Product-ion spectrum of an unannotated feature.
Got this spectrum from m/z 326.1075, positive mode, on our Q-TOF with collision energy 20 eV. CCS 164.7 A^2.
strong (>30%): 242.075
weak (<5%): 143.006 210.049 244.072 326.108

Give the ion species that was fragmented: [M+H]+. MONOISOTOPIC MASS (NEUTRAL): 325.0993. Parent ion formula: C15H18ClFN3O2+. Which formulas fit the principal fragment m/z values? 242.075 C12H14ClFNO+; 210.049 C11H10ClFN+. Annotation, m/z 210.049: C11H10ClFN+. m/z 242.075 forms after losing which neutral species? C3H4N2O. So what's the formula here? C15H17ClFN3O2. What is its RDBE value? 8. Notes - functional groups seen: methoxy, tertiary amine, benzene ring, pyrrolidine, aryl fluoride, aryl chloride. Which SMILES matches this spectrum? COC1CC(c2nc(C)no2)N(Cc2c(F)cccc2Cl)C1. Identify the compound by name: 5-[(2R,4R)-1-[(2-chloro-6-fluorophenyl)methyl]-4-methoxypyrrolidin-2-yl]-3-methyl-1,2,4-oxadiazole.
